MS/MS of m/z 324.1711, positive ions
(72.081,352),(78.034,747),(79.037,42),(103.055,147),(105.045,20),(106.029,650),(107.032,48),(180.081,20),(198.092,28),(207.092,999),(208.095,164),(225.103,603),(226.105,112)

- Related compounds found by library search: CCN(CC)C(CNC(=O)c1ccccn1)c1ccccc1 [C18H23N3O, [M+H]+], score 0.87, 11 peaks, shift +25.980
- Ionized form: [M+H]+
- Mass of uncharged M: 323.1634
- Formula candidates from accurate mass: C19H21N3O2 (+1.4 ppm), C13H23F2N3O4 (-5.7 ppm), C15H27ClFNO3 (-7.8 ppm); 28 CHNOPSFCl formulas within 10 ppm
- Formula: C19H21N3O2
- Structure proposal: O=C(NC(Cc1ccccc1)C(=O)N1CCCC1)c1ccccn1
- Instrument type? Bruker timsTOF Pro 2
- CE: 40 eV
- CCS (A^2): 174.1
